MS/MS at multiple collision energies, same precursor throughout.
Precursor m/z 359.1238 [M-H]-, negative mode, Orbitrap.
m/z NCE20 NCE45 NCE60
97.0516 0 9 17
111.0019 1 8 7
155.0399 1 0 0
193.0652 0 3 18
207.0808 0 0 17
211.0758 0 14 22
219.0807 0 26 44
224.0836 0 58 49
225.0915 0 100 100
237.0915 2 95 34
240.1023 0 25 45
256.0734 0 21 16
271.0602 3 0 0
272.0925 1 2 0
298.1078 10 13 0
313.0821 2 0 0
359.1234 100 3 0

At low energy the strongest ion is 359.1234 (C18H19N2O6-), but at high energy 225.0915 (C15H13O2-) outgrows it.
Question: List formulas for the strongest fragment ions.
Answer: 298.1078 C17H16NO4-, 256.0734 C15H12O4-, 240.1023 C15H14NO2-, 237.0915 C16H13O2-, 225.0915 C15H13O2-, 224.0836 C15H12O2-, 211.0758 C14H11O2-, 193.0652 C14H9O-
Question: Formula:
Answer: C18H20N2O6
Question: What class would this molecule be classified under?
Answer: Amino acids, peptides, and analogues
Question: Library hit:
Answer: L,L-dityrosine
Question: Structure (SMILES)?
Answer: NC(Cc1ccc(O)c(-c2cc(CC(N)C(=O)O)ccc2O)c1)C(=O)O
